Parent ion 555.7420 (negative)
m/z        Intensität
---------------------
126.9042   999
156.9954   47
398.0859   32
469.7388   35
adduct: [M-H]-
formula: C9H6I3NO3
precursor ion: C9H5I3NO3-
groups: carboxylic acid; amide; benzene ring
smiles: CC(=O)Nc1c(I)cc(I)c(C(=O)O)c1I
name: Acetrizoic acid
instrument: Orbitrap ID-X
collision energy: 20% (normalized)
